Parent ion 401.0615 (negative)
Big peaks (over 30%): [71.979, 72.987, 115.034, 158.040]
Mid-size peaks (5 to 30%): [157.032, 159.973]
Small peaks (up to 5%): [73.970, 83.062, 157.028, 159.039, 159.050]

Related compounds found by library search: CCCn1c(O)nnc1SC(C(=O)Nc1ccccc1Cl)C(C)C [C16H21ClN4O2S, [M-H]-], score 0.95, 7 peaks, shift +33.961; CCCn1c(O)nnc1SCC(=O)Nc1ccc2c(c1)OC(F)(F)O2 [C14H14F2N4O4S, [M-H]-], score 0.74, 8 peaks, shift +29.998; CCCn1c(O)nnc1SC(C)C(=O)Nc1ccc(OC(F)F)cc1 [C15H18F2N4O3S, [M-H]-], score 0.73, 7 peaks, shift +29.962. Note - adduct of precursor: [M-H]-. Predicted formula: C16H20Cl2N4O2S. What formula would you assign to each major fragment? 159.973 C6H4Cl2N-, 158.040 C5H8N3OS-. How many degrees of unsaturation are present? 8. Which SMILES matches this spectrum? CCCn1c(O)nnc1SC(C(=O)Nc1cc(Cl)ccc1Cl)C(C)C. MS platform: Bruker timsTOF Pro 2. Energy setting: 60 eV. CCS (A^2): 190.4.
